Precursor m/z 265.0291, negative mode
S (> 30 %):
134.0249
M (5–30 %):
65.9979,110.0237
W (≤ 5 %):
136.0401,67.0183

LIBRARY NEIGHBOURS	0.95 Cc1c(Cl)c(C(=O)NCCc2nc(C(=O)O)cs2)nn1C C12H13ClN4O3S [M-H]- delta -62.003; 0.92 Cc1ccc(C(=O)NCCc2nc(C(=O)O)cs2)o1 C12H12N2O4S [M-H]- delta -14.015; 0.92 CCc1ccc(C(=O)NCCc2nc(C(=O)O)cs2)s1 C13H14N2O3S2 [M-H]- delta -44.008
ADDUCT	[M-H]-
CANDIDATE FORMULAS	C11H10N2O4S (+0.9 ppm), C9H12F2N2OS2 (+1.7 ppm), C10H8FN4O2P (-1.9 ppm), C16H7FO3 (-5.8 ppm), C17H5F3 (+7.7 ppm); 45 CHNOPSFCl formulas within 10 ppm
FORMULA	C11H10N2O4S
FRAGMENTS	136.0401 C7H6NO2-, 110.0237 C5H4NO2-, 67.0183 C4H3O-
SMILES	O=C(O)c1csc(CCNC(=O)c2ccco2)n1
INSTRUMENT	Bruker timsTOF Pro 2
COLLISION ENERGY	40 eV
CCS	179.1
